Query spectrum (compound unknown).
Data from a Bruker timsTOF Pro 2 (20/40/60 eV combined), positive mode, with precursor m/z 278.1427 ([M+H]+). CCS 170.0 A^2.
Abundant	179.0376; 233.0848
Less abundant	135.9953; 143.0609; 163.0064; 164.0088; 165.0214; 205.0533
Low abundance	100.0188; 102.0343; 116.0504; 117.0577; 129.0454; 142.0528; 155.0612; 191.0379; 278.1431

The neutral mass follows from [M+H]+ as 278.1427 - 1.0073 = 277.1354 Da.
13 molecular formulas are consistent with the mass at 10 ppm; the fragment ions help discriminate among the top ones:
C10H17F2N5O2 +1.4 ppm, 48%
C12H23NO4S +2.3 ppm, 83%
C15H20ClN3 +3.1 ppm, 92%
C13H16FN5O +5.5 ppm, 11%
C16H15N5 +9.7 ppm, 9%
For C15H20ClN3, m/z 143.0609 corresponds to C9H7N2+; C12H23NO4S offers no such fragment.
Most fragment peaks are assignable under C15H20ClN3, so it is kept (+3.1 ppm, RDBE 7).
Reading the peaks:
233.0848 C13H14ClN2+, loss of dimethylamine or ethylamine (C2H7N)
205.0533 C11H10ClN2+, loss of C4H11N
179.0376 C9H8ClN2+, loss of C6H13N
165.0214 C8H6ClN2+, loss of C7H15N
163.0064 C8H4ClN2+, loss of C7H17N
143.0609 C9H7N2+, loss of C6H14ClN
135.9953 C7H3ClN+, loss of C8H18N2
Bond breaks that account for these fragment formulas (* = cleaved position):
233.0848 *C1CCCN(c2ccc(C#N)c(Cl)c2)CC1
135.9953 *c1ccc(C#N)c(Cl)c1
What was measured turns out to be c1(N2CCCC(N(C)C)CC2)ccc(C#N)c(Cl)c1, i.e. C15H20ClN3.
